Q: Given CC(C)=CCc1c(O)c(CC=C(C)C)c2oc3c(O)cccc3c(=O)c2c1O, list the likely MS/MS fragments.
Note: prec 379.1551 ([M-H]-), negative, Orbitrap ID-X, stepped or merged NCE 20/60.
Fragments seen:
MZ	norm. int. [%]	Annotation
269.045	3	C15H9O5-
281.045	19
321.077	8
323.093	3	C19H15O5-
335.093	8
363.124	3	C22H19O5-
379.155	100	C23H23O5-
